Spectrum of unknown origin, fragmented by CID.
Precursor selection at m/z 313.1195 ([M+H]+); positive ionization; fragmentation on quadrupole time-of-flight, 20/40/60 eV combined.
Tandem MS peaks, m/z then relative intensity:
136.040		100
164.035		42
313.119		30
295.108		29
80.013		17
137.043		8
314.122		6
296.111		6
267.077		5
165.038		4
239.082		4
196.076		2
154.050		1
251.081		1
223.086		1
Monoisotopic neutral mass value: 312.1110. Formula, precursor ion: C17H17N2O4+. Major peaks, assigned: 295.108 C17H15N2O3+, 267.077 C15H11N2O3+, 239.082 C14H11N2O2+, 164.035 C8H6NO3+, 136.040 C7H6NO2+, 80.013 C4H2NO+. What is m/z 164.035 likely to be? C8H6NO3+. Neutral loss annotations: H2O (water) to 295.108; C3H6O2 (C3H6O2 (methyl acetate or propionic acid)) to 239.082. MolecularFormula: C17H16N2O4. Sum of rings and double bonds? 11. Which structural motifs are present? amide; benzene ring; pyridine. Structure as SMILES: O=C(Nc1cccc2c1OCCC2)c1ccc2c(n1)OCCO2.
